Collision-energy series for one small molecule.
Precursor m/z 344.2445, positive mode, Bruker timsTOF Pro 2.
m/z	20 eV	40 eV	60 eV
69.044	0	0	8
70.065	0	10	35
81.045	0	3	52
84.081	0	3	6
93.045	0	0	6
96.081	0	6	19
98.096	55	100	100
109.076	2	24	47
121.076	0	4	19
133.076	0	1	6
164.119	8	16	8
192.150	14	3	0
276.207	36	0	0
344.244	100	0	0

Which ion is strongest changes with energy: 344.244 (C19H30N5O+) at the low end, 98.096 (C6H12N+) at the high end.
Question: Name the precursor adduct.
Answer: [M+H]+
Question: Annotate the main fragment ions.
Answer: 276.207 C16H26N3O+; 192.150 C11H18N3+; 164.119 C9H14N3+; 121.076 C7H9N2+; 109.076 C6H9N2+; 98.096 C6H12N+; 96.081 C6H10N+; 81.045 C4H5N2+
Question: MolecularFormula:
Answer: C19H29N5O
Question: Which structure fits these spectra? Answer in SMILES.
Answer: CCn1nccc1C1OCCCC1CN1CCC(n2ccnc2)CC1
Question: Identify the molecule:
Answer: 1-{[(2R,3S)-2-(1-ethyl-1H-pyrazol-5-yl)oxan-3-yl]methyl}-4-(1H-imidazol-1-yl)piperidine
